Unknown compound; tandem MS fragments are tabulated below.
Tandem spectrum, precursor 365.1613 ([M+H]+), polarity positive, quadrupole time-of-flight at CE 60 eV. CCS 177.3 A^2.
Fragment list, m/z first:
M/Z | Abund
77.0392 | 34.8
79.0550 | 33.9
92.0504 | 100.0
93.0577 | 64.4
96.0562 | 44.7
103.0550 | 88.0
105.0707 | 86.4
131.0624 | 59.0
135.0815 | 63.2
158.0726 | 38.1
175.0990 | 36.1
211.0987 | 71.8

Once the [M+H]+ adduct is accounted for, M = 365.1613 - 1.0073 = 364.1540 Da.
Candidates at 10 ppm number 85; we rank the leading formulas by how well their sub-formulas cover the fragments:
C13H20N10OS -0.6 ppm, 100%
C20H20N4O3 +1.3 ppm, 100%
C17H21FN4O4 -1.8 ppm, 100%
C18H22F2N4S +1.9 ppm, 100%
C15H21ClN8O +3.7 ppm, 100%
Rather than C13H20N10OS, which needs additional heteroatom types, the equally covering C20H20N4O3 is selected (+1.3 ppm, RDBE 13).
The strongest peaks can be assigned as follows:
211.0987 C12H11N4+, loss of C8H10O3
175.0990 C9H11N4+, loss of C11H10O3
158.0726 C9H8N3+, loss of C11H13NO3
135.0815 C9H11O+, loss of C11H10N4O2
105.0707 C8H9+, loss of C12H12N4O3
103.0550 C8H7+, loss of C12H14N4O3
96.0562 C4H6N3+, loss of C16H15NO3
93.0577 C6H7N+, loss of C14H14N3O3
92.0504 C6H6N+, loss of C14H15N3O3
Assign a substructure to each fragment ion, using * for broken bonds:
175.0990 *Nc1ccn(Cc2ccncc2)n1
158.0726 *c1ccn(Cc2ccncc2)n1
135.0815 *c1ccc2c(c1)CC(*)CO2
96.0562 *Cn1ccc(N*)n1
Final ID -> COc1ccc2c(c1)CC(C(=O)Nc1ccn(Cc3ccncc3)n1)CO2 | C20H20N4O3
